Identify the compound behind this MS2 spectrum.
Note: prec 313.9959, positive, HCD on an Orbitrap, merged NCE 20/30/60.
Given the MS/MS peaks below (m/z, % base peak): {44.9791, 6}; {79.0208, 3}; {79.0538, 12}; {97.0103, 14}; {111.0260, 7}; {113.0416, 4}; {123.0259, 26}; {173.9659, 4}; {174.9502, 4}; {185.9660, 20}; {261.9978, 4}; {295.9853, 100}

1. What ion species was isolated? [M+H]+
2. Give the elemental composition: C11H12BrN3OS
3. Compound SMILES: Cc1ccsc1C(O)CNc1ncc(Br)cn1
